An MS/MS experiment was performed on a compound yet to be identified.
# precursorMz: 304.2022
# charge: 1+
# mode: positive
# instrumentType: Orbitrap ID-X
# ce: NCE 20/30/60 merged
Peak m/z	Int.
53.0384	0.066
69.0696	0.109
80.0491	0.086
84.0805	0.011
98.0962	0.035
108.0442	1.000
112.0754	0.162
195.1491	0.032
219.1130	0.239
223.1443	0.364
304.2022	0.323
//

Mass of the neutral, [M+H]+ basis: 304.2022 - 1.0073 = 303.1949 Da
Considering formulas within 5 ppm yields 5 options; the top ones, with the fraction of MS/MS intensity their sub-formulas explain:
C17H25N3O2 +0.8 ppm, 100%
C10H25N9S -1.4 ppm, 43%
C12H26ClN7 +3.6 ppm, 43%
m/z 108.0442 unexplained by C10H25N9S; explained by C17H25N3O2 as C6H6NO+.
Most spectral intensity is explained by C17H25N3O2; it sits at +0.8 ppm with RDBE 7.
Product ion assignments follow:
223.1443 C12H19N2O2+, loss of C5H7N
219.1130 C12H15N2O2+, loss of piperidine (C5H11N)
195.1491 C11H19N2O+, loss of C6H7NO
112.0754 C6H10NO+, loss of C11H16N2O
108.0442 C6H6NO+, loss of C11H20N2O
98.0962 C6H12N+, loss of C11H14N2O2
80.0491 C5H6N+, loss of C12H20N2O2
69.0696 C5H9+, loss of C12H17N3O2
53.0384 C4H5+, loss of C13H21N3O2
Proposed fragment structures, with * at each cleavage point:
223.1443 *C(=O)N1CCC(C(=O)N2CCCCC2)CC1
219.1130 *C(=O)C1CCN(C(=O)c2cccn2C)CC1
195.1491 *N1CCC(C(=O)N2CCCCC2)CC1
112.0754 *C(=O)N1CCCCC1
What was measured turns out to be C1CCN(C(=O)C2CCN(C(=O)c3cccn3C)CC2)CC1, i.e. C17H25N3O2.
